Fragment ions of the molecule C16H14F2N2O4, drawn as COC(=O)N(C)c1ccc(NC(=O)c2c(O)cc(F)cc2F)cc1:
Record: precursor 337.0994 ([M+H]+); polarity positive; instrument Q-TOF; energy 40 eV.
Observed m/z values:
intense: m/z 121.0772
moderate: m/z 157.0107; 149.0718
faint: m/z 94.0659; 93.0584; 134.0485
CCS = 180.8
